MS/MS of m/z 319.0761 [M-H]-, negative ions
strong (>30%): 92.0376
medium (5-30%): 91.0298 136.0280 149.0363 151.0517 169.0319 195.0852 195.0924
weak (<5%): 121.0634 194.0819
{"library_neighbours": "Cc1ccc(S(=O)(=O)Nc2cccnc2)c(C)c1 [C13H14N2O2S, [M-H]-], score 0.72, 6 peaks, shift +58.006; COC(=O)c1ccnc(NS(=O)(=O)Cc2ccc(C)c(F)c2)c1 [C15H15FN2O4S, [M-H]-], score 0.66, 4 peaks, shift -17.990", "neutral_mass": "320.0831", "candidate_formulas": "C15H16N2O4S (+0.9 ppm), C12H17FN2O5S (-2.6 ppm), C11H23F2O2PS2 (-3.6 ppm), C14H21ClO4S (-4.8 ppm); 79 CHNOPSFCl formulas within 10 ppm", "formula": "C15H16N2O4S", "fragments": "169.0319 C8H9O2S-; 151.0517 C7H7N2O2-; 149.0363 C7H5N2O2-; 136.0280 C6H4N2O2-; 91.0298 C5H3N2-", "smiles": "COC(=O)c1ccnc(NS(=O)(=O)c2ccc(C)c(C)c2)c1", "instrument": "Bruker timsTOF Pro 2", "collision_energy": "60 eV", "ccs": "177.6"}
